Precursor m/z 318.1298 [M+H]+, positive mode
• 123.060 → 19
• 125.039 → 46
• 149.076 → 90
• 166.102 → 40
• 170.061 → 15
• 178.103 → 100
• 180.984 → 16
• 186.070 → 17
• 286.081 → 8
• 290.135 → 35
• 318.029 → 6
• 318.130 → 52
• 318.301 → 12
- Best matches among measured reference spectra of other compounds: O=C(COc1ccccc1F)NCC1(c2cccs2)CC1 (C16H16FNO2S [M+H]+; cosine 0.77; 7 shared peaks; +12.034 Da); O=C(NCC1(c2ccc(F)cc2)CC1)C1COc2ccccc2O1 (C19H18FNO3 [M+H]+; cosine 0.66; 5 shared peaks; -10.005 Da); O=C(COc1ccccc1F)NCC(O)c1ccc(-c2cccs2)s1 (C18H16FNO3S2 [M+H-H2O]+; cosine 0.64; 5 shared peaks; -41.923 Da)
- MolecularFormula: C18H17F2NO2
- Major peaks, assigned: 178.103 C11H13FN+; 149.076 C10H10F+; 125.039 C7H6FO+
- Compound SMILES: O=C(COc1ccc(F)cc1)NCC1(c2ccc(F)cc2)CC1
- MS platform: Orbitrap ID-X
- Collision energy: NCE 20%
